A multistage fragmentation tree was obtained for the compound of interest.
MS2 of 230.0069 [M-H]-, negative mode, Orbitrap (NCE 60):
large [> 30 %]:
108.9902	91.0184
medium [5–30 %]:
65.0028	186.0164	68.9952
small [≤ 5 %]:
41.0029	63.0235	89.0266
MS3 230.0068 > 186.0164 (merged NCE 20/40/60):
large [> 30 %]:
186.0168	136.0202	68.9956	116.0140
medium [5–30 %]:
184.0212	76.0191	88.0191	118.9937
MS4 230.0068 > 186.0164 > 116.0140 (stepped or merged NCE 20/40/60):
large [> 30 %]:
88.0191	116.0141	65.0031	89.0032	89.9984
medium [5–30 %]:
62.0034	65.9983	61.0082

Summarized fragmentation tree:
C9H3F3NO3- -(CO2)-> C8H3F3NO- -(CHF3)-> C7H2NO-
Formula: C9H4F3NO3
Which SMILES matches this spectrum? O=C(O)c1ccc2nc(C(F)(F)F)oc2c1
